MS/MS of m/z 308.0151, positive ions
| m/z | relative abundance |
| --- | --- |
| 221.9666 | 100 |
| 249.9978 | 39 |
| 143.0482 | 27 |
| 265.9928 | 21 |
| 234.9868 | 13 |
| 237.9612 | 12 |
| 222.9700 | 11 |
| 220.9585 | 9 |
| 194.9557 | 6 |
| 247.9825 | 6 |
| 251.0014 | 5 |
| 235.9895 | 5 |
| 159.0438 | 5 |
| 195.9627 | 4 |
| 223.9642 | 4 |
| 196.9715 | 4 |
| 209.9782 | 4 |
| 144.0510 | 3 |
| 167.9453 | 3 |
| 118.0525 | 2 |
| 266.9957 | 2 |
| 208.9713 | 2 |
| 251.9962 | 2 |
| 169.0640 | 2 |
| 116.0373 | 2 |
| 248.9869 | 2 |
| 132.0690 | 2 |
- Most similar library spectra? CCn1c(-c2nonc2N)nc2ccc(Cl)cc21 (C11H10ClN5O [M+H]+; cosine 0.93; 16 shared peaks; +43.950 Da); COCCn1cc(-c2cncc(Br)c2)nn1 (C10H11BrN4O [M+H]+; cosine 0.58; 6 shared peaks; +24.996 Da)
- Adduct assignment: [M+H]+
- Empirical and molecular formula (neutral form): C11H10BrN5O
- Total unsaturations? 9
- Assigned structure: CCn1c(-c2nonc2N)nc2cc(Br)ccc21
- Substance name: 4-(5-bromo-1-ethyl-1H-1,3-benzodiazol-2-yl)-1,2,5-oxadiazol-3-amine
- Which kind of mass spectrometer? Bruker timsTOF Pro 2
- Collision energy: 40 eV
- Collision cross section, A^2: 158.8
